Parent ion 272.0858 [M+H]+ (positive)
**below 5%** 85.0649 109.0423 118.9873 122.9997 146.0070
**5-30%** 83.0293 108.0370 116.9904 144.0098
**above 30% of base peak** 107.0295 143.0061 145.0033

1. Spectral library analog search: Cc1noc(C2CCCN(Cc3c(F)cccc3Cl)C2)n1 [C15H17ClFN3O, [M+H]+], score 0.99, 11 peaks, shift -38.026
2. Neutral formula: C13H15ClFNO2
3. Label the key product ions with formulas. 143.0061 C7H5ClF+, 108.0370 C7H5F+, 107.0295 C7H4F+
4. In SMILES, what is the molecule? N(CC1CCCO1)C(=O)Cc1c(F)cccc1Cl
5. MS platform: Bruker timsTOF Pro 2
6. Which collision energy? 60 eV
7. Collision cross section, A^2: 156.6
